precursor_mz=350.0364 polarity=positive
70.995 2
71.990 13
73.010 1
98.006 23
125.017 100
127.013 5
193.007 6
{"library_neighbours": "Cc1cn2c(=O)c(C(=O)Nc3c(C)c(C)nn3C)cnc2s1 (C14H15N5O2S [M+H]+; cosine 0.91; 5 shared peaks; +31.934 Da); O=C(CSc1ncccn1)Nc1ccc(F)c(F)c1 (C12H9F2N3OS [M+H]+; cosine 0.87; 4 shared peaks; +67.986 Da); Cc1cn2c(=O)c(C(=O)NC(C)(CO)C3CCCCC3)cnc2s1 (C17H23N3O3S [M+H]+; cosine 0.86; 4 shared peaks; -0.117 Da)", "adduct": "[M+H]+", "formula": "C15H12ClN3O3S", "fragments": "193.007 C8H5N2O2S+, 125.017 C5H5N2S+", "groups": "amide, phenol, benzene ring, thiazole, pyrimidine, aryl chloride", "smiles": "Cc1cn2c(=O)c(C(=O)Nc3cc(Cl)cc(C)c3O)cnc2s1", "instrument": "Bruker timsTOF Pro 2", "collision_energy": "60 eV", "ccs": "176.5"}
